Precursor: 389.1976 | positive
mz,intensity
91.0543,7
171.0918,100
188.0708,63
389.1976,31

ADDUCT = [M+H]+
FORMULA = C23H24N4O2
PRECURSOR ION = C23H25N4O2+
FRAGMENTS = 188.0708 C11H10NO2+; 171.0918 C11H11N2+; 91.0543 C7H7+
DIAGNOSTIC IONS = 91.0543 = benzyl/tropylium
SMILES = CC(=O)N1CCc2cc(C(=O)N(C)Cc3nccn3Cc3ccccc3)ccc21
INSTRUMENT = Orbitrap ID-X
COLLISION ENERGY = NCE 20%
